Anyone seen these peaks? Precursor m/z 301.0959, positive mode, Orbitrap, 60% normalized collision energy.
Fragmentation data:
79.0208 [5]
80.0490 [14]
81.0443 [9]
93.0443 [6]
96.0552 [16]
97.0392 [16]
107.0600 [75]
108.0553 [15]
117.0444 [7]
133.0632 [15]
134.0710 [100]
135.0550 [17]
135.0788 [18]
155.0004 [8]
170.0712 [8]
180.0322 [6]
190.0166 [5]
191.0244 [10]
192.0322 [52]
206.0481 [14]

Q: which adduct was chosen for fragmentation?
[M+H]+
What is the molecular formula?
C14H13ClN6
Precursor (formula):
C14H14ClN6+
Proposed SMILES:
CN(c1ncc(C#N)cc1Cl)C1CN(c2cnccn2)C1
